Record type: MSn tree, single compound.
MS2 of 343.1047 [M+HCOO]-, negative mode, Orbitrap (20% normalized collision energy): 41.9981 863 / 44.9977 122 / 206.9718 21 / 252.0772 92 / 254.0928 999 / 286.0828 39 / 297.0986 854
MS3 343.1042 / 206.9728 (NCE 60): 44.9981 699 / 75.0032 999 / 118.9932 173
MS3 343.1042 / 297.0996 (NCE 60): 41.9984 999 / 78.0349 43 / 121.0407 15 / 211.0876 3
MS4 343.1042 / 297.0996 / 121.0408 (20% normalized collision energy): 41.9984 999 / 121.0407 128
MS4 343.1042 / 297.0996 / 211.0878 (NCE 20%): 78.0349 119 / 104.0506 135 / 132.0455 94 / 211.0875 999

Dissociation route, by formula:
C16H15N4O5-, minus CH2O2 gives C15H13N4O3-, minus C9H8N2O2 gives C6H5N2O-
C16H15N4O5-, minus CH2O2 gives C15H13N4O3-, minus C2H2N2O2 gives C13H11N2O-
Q: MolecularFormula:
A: C15H14N4O3
Q: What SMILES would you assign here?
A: NC(=O)c1cccc(C(=O)NC(C(N)=O)c2ccccc2)n1
Q: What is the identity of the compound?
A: N2-[carbamoyl(phenyl)methyl]pyridine-2,6-dicarboxamide
